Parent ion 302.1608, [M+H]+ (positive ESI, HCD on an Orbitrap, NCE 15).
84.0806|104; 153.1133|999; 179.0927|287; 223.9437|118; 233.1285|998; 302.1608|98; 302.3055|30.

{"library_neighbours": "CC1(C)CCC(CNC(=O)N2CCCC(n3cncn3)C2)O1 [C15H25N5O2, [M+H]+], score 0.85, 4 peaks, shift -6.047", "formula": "C15H19N5O2", "smiles": "c1ccc(NC(=O)N2CCCC2Cn2cncn2)cc1OC"}
